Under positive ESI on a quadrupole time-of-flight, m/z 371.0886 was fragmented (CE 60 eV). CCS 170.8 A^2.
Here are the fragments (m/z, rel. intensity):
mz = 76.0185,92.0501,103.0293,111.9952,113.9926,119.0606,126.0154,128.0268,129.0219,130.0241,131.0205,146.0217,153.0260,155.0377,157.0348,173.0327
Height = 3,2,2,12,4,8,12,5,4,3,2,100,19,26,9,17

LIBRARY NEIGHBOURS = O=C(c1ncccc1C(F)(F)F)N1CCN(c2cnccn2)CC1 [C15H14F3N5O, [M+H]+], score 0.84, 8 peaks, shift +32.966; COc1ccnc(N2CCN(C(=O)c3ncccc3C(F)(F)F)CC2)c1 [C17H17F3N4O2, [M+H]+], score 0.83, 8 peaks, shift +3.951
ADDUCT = [M+H]+
NEUTRAL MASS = 370.0808
CANDIDATE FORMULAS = C10H12FN10O3P (-0.6 ppm), C16H19O8P (-1.2 ppm), C16H14ClF3N4O (+1.4 ppm), C12H19ClF4O6 (+1.9 ppm); 161 CHNOPSFCl formulas within 10 ppm
FORMULA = C16H14ClF3N4O
FRAGMENTS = 173.0327 C7H4F3N2+, 153.0260 C7H3F2N2+, 146.0217 C6H3F3N+, 129.0219 C5H6ClN2+, 126.0154 C6H2F2N+, 119.0606 C7H7N2+, 111.9952 C5H3ClN+
SMILES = O=C(c1ncccc1C(F)(F)F)N1CCN(c2ncccc2Cl)CC1
